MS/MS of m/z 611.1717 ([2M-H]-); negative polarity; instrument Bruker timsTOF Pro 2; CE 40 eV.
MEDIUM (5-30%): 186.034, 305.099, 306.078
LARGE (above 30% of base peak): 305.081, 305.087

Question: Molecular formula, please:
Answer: C12H14N6O2S
Question: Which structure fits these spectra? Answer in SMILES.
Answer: CCn1cc(S(=O)(=O)NCc2nnc3ccccn23)cn1
Question: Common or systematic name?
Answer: 1-ethyl-N-({[1,2,4]triazolo[4,3-a]pyridin-3-yl}methyl)-1H-pyrazole-4-sulfonamide
